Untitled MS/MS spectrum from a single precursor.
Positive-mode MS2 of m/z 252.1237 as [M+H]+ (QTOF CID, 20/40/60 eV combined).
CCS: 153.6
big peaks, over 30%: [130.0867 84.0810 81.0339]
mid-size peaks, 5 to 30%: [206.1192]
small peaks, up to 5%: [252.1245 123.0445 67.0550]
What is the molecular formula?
C13H17NO4
Suggested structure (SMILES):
C1(C(=O)O)CCCCN1C(=O)CCc1ccco1
